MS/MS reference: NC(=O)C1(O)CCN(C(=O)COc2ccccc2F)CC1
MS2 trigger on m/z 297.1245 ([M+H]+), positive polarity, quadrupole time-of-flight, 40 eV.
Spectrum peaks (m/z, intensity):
strong (>30%): 143.082 125.072 125.040 112.076 110.061 100.040 98.060 97.045
